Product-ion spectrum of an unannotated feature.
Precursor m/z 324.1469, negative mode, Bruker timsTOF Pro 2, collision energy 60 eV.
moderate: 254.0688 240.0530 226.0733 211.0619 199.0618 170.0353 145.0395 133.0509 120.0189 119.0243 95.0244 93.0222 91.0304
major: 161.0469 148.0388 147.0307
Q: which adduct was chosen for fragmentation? [M-H]-
What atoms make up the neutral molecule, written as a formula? C17H19N5O2
What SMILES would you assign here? Cc1noc2ncnc(NCc3ccnc(OC4CCCC4)c3)c12
